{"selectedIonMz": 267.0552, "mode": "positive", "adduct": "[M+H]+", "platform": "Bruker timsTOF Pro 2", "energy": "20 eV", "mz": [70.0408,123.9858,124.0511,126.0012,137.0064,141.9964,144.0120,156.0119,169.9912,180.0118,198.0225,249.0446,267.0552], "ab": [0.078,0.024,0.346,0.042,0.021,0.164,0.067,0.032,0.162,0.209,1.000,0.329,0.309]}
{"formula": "C10H10N4O3S", "name": "5-[3-(1H-1,2,4-triazol-1-yl)propanamido]thiophene-3-carboxylic acid", "smiles": "O=C(CCn1cncn1)Nc1cc(C(=O)O)cs1"}
